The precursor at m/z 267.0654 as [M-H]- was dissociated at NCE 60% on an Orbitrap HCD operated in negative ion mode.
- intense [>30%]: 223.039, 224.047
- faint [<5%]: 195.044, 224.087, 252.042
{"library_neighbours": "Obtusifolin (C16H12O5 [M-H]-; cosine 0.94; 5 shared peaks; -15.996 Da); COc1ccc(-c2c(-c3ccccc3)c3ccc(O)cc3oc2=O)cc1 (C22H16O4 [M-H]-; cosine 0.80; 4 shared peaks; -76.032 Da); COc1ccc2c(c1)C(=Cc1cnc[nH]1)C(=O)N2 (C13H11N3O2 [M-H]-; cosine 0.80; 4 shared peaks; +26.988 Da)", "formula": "C16H12O4", "class": "Anthracenes", "np_class": "Polyketides / Polycyclic aromatic polyketides / Anthraquinones and anthrones", "smiles": "COc1c(C)c(O)cc2c1C(=O)c1ccccc1C2=O", "name": "Rubiadin 1-methyl ether"}
